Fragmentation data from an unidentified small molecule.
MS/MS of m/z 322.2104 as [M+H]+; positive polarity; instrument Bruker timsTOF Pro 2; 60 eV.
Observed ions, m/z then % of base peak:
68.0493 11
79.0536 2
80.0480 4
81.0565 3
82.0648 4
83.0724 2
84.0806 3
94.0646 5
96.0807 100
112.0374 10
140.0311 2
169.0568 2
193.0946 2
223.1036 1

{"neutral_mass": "321.2028", "precursor_ion": "C15H27F3N3O+", "fragments": "112.0374 C3H5F3N+; 96.0807 C6H10N+; 68.0493 C4H6N+", "diagnostic_ions": "84.0806 = tetrahydropyridinium (piperidine type)", "formula": "C15H26F3N3O", "rdbe": "3", "groups": "amide, tertiary amine, piperidine, trifluoromethyl", "smiles": "O=C(CN1CCCC(N2CCCCCC2)C1)NCC(F)(F)F"}
